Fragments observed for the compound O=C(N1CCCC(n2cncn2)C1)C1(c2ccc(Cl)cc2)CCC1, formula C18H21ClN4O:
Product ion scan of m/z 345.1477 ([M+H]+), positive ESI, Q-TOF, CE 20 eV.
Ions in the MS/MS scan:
high [30-100%]: 165.0470 [C10H10Cl+] 276.1157 [C16H19ClNO+] 345.1482 [C18H22ClN4O+]
mid [5-30%]: 84.0809 [C5H10N+]
